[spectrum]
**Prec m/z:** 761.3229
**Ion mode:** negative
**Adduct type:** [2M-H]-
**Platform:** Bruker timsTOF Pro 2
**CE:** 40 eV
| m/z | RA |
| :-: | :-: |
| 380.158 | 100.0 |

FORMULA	C19H22F3N3O2
